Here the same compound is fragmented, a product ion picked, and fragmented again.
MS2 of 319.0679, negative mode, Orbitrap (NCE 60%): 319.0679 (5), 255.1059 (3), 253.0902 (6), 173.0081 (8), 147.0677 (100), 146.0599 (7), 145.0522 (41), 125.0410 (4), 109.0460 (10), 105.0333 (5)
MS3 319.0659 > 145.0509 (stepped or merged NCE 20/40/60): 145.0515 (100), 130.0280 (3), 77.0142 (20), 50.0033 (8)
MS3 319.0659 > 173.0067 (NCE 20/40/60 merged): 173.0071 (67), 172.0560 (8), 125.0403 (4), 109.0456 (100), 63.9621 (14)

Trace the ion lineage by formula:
C14H12FN4O2S- -(C7H7FO2S)-> C7H5N4-
Adduct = [M-H]-
Formula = C14H13FN4O2S
Smiles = Cc1nc2c(NS(=O)(=O)c3ccc(F)c(C)c3)cccn2n1
Name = 4-FLUORO-3-METHYL-N-{2-METHYL-[1,2,4]TRIAZOLO[1,5-A]PYRIDIN-8-YL}BENZENE-1-SULFONAMIDE
